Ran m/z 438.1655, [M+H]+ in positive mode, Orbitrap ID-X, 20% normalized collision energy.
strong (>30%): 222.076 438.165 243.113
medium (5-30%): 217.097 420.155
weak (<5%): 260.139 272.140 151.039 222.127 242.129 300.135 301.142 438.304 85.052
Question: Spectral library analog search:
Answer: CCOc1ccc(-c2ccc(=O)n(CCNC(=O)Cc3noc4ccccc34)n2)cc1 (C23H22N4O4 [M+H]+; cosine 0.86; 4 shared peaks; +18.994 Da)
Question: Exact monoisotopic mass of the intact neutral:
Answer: 437.1587
Question: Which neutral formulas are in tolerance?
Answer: C15H33ClNO9P (+0.2 ppm), C23H23N3O6 (-1.1 ppm), C19H25ClFN7S (+4.0 ppm); 96 CHNOPSFCl formulas within 5 ppm
Question: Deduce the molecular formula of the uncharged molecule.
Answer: C23H23N3O6
Question: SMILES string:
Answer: CCOc1ccc(-c2ccc(=O)n(CCNC(=O)COc3ccc4c(c3)OCO4)n2)cc1
